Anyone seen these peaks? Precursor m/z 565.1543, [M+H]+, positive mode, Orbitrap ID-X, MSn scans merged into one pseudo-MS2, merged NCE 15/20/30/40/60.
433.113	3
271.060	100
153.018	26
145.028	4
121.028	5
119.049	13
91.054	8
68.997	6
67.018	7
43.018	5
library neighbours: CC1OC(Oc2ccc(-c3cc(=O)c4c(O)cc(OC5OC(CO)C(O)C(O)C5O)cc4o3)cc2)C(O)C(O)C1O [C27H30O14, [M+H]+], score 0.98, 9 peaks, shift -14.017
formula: C26H28O14
fragments: 271.060 C15H11O5+; 153.018 C7H5O4+; 119.049 C8H7O+
diagnostic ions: 153.018 = flavonoid A-ring RDA ion (1,3A+)
rdbe: 13
class: Flavonoids / Flavonoid glycosides
np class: Shikimates and Phenylpropanoids / Flavonoids / Flavones
name: apiin
smiles: C(O)C1(O)COC(OC2C(Oc3cc(O)c4c(=O)cc(-c5ccc(O)cc5)oc4c3)OC(CO)C(O)C2O)C1O
reported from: Petroselinum crispum, Linum salsoloides, Limonium axillare, Lens culinaris and 1 more
